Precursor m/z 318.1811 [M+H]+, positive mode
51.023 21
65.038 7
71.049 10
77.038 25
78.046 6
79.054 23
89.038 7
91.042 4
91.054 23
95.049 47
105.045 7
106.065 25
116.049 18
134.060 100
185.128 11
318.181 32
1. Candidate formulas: C17H23N3O3 (-0.4 ppm), C8H25FN7O3P (-0.7 ppm), C9H25ClFN7O2 (-1.3 ppm), C12H24ClN7O (+2.3 ppm); 13 CHNOPSFCl formulas within 5 ppm
2. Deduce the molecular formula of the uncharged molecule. C17H23N3O3
3. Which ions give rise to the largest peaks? 134.060 C8H8NO+, 106.065 C7H8N+, 95.049 C6H7O+
4. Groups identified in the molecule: amide, aniline nitrogen, benzene ring, piperazine
5. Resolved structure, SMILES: CNc1ccccc1C(=O)N1CCN(C(=O)C2CCCO2)CC1
6. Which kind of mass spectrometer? Orbitrap ID-X, MSn scans merged into one pseudo-MS2
7. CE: NCE 15/20/30/40/60 merged
